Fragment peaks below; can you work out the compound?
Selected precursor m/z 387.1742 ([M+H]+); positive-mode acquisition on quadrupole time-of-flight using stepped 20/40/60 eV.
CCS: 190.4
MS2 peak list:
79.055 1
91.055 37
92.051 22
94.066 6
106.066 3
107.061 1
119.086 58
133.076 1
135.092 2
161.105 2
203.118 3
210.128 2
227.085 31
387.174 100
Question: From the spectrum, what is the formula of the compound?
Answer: C21H26N2O3S
Question: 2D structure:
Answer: CC(C)(CC(=O)N(Cc1cccnc1)C1CCS(=O)(=O)C1)c1ccccc1
Question: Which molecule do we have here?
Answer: N-(1,1-dioxo-1lambda6-thiolan-3-yl)-3-methyl-3-phenyl-N-[(pyridin-3-yl)methyl]butanamide
